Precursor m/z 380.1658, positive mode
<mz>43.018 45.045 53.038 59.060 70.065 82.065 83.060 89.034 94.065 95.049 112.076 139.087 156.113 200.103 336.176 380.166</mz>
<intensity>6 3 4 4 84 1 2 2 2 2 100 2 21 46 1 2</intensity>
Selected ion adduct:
[M+H]+
Determine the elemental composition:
C14H25N3O9
Main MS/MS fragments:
200.103 C8H14N3O3+, 156.113 C7H14N3O+, 112.076 C6H10NO+, 70.065 C4H8N+, 59.060 C2H7N2+, 53.038 C4H5+, 43.018 C2H3O+
m/z 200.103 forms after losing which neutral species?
C6H12O6
Is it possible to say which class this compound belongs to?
Organic oxygen compounds > Organooxygen compounds > Carbohydrates and carbohydrate conjugates
Give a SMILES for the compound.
CC1OC(OC2C(O)C(O)C(O)C(O)C2O)C(N)CC1N=C(N)C(=O)O
Q: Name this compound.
Kasuminl
Which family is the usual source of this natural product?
Streptomycetaceae
Instrument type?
Orbitrap ID-X
Which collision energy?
stepped or merged NCE 15/20/60
